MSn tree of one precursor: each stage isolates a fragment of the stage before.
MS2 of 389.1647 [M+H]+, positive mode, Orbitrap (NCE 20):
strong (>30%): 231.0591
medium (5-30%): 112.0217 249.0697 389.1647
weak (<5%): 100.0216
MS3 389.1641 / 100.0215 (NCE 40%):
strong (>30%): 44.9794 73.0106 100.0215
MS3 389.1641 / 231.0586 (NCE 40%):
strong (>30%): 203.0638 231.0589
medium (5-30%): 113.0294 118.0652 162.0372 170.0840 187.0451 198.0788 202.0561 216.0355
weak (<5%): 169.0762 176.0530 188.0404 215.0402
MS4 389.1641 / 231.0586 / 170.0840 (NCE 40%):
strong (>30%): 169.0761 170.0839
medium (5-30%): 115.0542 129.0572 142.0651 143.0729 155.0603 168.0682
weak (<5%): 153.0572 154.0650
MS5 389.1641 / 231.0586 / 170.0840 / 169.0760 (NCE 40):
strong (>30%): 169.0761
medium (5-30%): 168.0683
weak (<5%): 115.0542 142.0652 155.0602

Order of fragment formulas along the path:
C19H25N4O3S+, minus C15H19N3O3 gives C4H6NS+
C19H25N4O3S+, minus C7H14N2O2 gives C12H11N2OS+, minus CHOS gives C11H10N2+, minus H gives C11H9N2+
Formula: C19H24N4O3S
Smiles: COCC(=O)N1CCN(C(=O)c2cccc(NCc3nc(C)cs3)c2)CC1
